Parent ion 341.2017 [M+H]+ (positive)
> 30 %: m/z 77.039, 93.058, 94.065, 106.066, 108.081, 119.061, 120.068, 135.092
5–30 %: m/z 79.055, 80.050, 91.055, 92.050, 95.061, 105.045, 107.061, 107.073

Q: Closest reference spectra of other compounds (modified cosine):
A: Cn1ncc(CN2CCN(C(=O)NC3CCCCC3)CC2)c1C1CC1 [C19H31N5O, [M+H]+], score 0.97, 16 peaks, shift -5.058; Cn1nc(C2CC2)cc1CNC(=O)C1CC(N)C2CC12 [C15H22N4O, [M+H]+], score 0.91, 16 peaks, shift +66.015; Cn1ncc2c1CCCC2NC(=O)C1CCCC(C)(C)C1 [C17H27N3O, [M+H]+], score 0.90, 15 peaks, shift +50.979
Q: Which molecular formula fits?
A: C16H28N4O2S
Q: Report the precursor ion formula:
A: C16H29N4O2S+
Q: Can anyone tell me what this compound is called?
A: N-({1-[(5-cyclopropyl-1-methyl-1H-pyrazol-4-yl)methyl]piperidin-3-yl}methyl)-N-methylmethanesulfonamide
Q: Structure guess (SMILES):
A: CN(CC1CCCN(Cc2cnn(C)c2C2CC2)C1)S(C)(=O)=O
Q: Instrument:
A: Bruker timsTOF Pro 2
Q: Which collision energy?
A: 60 eV
Q: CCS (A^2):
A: 178.1
